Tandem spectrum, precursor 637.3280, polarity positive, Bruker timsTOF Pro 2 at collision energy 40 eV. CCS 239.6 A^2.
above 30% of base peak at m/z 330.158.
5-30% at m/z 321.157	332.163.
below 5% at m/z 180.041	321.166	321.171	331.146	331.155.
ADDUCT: [2M+Na]+
FORMULA: C16H22FN3O2
